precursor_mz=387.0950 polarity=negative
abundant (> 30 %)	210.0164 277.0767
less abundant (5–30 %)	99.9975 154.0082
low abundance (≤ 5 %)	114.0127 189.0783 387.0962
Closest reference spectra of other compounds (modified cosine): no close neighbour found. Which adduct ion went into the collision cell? [M-H]-. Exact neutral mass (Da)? 388.1028. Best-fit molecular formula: C18H20N4O2S2. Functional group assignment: amide; methoxy; thioether; benzene ring; thiophene. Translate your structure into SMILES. c1(OC)ccccc1NC(=O)C(C)Sc1nncn1CCc1cccs1. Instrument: Bruker timsTOF Pro 2. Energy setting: 20 eV. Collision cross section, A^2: 186.0.
